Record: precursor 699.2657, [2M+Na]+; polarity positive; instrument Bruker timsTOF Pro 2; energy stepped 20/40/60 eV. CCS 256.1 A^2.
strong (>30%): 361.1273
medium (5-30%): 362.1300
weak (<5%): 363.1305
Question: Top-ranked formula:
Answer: C18H18N4O3
Question: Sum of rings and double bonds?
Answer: 12
